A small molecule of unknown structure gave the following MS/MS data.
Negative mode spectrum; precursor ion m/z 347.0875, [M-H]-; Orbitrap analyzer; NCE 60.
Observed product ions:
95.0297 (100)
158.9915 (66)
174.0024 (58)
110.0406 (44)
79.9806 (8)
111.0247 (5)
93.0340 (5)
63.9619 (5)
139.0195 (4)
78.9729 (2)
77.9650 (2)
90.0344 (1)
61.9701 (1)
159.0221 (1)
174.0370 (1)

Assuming [M-H]-, subtracting the adduct gives 347.0875 + 1.0073 = 348.0948 Da for the neutral.
Taking C17H17FN2O3S from the 53 candidates at 5 ppm (+1.1 ppm error, RDBE 10).
Assign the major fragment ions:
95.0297 C6H4F-, loss of C11H12N2O3S
79.9806 H2NO2S-, loss of C17H14FNO
63.9619 O2S-, loss of C17H16FN2O
Which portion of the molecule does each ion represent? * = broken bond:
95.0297 *c1ccc(F)cc1
79.9806 *NS(*)(=O)=O
ID: O=C1CCC(NS(=O)(=O)c2ccc(F)cc2)C(c2ccccc2)N1  FORMULA: C17H17FN2O3S
